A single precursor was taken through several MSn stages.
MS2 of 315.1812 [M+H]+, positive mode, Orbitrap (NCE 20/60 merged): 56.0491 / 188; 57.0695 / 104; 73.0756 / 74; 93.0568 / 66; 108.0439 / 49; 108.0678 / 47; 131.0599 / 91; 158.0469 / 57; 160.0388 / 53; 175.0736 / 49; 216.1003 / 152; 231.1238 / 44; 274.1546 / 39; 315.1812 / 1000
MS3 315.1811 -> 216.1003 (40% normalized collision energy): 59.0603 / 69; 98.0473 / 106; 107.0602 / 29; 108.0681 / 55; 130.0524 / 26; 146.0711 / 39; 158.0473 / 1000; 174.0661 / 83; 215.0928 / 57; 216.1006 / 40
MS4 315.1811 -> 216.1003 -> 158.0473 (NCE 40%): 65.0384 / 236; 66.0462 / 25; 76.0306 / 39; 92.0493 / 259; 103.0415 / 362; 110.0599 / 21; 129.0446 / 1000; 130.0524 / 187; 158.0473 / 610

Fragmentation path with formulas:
C17H23N4O2+ -(C6H11O)-> C11H12N4O+ -(C2H6N2)-> C9H6N2O+
{"formula": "C17H22N4O2", "smiles": "COc1cc(Nc2ccc(NC(=O)CC(C)C)cc2)nc(C)n1"}
